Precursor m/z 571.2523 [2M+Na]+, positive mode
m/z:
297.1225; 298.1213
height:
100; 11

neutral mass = 274.1317
formula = C15H18N2O3
instrument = Bruker timsTOF Pro 2
collision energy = 20 eV
ccs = 235.4
